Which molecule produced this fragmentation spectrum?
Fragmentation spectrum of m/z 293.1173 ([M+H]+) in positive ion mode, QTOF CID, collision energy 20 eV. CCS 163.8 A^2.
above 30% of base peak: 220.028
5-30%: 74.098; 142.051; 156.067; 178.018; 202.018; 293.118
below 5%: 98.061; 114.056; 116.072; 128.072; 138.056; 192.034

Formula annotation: C11H20N2O5S
SMILES: N(CC)(CC)S(=O)(=O)CC(=O)N1CCC(C(=O)O)C1
